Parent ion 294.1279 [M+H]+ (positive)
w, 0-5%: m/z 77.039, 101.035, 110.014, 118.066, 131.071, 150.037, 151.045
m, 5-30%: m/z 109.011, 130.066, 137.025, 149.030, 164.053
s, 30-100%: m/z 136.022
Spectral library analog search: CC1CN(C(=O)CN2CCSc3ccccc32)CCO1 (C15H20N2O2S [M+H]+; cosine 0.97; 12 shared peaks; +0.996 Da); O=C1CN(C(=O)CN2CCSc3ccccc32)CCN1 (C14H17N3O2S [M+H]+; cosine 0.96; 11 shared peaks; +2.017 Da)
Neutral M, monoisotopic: 293.1198
Formula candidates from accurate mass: C14H16F5N (+1.1 ppm), C14H19N3O2S (+2.8 ppm), C11H18ClF2N5 (-4.3 ppm), C16H17F2NO2 (-7.2 ppm), C11H23N3O2S2 (-8.7 ppm); 27 CHNOPSFCl formulas within 10 ppm
Which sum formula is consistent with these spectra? C14H19N3O2S
Functional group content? amide; imide; aniline nitrogen; urea; thioether; benzene ring
Known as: 1-[2-(3,4-dihydro-2H-1,4-benzothiazin-4-yl)acetyl]-3-(propan-2-yl)urea
SMILES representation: CC(C)NC(=O)NC(=O)CN1CCSc2ccccc21
Instrument: Bruker timsTOF Pro 2
Collision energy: 60 eV
